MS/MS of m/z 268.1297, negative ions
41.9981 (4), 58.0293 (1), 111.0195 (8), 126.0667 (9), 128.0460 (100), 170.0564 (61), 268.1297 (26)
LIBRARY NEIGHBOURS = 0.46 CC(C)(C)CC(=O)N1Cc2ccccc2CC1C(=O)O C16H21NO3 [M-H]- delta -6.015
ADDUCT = [M-H]-
NEUTRAL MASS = 269.1376
CANDIDATE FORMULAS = C12H19N3O4 (-2.2 ppm), C13H20FN3S (+2.9 ppm), C12H25ClFNS (-3.9 ppm); 6 CHNOPSFCl formulas within 5 ppm
FORMULA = C12H19N3O4
DIAGNOSTIC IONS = 41.9981 = cyanate
SMILES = O=C(CC1(O)CCCCC1)NCCc1nc(=O)o[nH]1
INSTRUMENT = Orbitrap ID-X
COLLISION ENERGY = NCE 30
